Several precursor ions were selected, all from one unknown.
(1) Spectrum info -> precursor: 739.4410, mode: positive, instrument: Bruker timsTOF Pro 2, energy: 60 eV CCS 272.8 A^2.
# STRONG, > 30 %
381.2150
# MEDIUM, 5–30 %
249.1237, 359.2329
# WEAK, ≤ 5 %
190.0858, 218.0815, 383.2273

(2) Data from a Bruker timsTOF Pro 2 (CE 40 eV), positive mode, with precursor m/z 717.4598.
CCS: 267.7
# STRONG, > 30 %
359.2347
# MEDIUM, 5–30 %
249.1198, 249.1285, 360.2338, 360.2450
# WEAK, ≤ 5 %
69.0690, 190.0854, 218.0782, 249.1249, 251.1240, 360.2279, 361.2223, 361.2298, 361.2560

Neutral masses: 358.2259 from 739.4410 as [2M+Na]+, 358.2263 from 717.4598 as [2M+H]+.
{"formula": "C21H30N2O3", "fragments": "from the [2M+H]+ precursor, 359.2347 C21H31N2O3+; 249.1249 C13H17N2O3+", "smiles": "CN(C(=O)COc1ccc(N2CCCC2=O)cc1)C1CCCCCCC1", "name": "N-cyclooctyl-N-methyl-2-[4-(2-oxopyrrolidin-1-yl)phenoxy]acetamide"}
